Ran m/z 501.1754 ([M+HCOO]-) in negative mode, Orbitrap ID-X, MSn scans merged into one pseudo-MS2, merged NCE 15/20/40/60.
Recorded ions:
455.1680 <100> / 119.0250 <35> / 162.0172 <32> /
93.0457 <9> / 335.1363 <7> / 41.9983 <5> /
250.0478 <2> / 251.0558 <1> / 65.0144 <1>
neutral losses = CH2O2 (formic acid from the adduct) to 455.1680
diagnostic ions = 41.9983 = cyanate
formula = C24H23F3N4O2
groups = urea, benzene ring, pyridine, piperidine, trifluoromethyl
smiles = O=C(Nc1cccnc1)N1CCC(Cc2cccc(Oc3ccc(C(F)(F)F)cn3)c2)CC1
